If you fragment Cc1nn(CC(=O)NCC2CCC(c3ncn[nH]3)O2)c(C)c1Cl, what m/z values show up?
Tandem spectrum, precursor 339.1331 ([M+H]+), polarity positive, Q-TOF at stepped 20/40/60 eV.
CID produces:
# Major [over 30%]
134.072, 143.037, 169.109, 339.134
# Moderate [5 to 30%]
98.035, 108.058, 152.083, 171.032
CCS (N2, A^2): 179.7
